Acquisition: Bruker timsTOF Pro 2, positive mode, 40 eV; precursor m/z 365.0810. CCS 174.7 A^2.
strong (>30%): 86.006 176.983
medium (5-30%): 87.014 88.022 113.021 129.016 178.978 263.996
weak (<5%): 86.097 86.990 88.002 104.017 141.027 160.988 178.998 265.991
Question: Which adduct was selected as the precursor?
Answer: [M+H]+
Question: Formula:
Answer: C14H18F2N2O3S2
Question: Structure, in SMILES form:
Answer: CCC(C)NC(=O)C1CSCN1S(=O)(=O)c1ccc(F)cc1F
